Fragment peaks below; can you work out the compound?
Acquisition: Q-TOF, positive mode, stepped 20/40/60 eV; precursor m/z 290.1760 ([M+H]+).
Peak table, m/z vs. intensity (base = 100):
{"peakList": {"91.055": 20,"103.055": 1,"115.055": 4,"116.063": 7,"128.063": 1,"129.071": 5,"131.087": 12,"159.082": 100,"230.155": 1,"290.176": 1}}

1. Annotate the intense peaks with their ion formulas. 159.082 C11H11O+, 131.087 C10H11+, 129.071 C10H9+, 116.063 C9H8+, 115.055 C9H7+, 91.055 C7H7+
2. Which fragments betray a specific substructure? 91.055 = benzyl/tropylium
3. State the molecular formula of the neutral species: C17H23NO3
4. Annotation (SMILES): COC(=O)C(NC(=O)c1ccc2c(c1)CCCC2)C(C)C
